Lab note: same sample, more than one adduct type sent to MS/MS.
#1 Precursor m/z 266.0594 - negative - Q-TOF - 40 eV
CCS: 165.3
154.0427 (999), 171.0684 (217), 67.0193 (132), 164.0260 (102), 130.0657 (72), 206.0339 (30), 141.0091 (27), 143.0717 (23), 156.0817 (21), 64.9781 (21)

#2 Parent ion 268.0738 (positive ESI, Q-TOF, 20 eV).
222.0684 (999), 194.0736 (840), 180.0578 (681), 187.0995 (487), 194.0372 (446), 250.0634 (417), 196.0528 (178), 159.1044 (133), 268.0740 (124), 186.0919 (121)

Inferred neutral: 267.0667 from 266.0594 as [M-H]-, 267.0665 from 268.0738 as [M+H]+
1. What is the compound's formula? C13H14ClNO3
2. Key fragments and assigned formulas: from the [M+H]+ precursor, 222.0684 C12H13ClNO+, 194.0736 C11H13ClN+, 194.0372 C10H9ClNO+, 187.0995 C12H13NO+, 180.0578 C10H11ClN+
3. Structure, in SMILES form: Cc1ccc(N(C)C(=O)C2CC2C(=O)O)cc1Cl
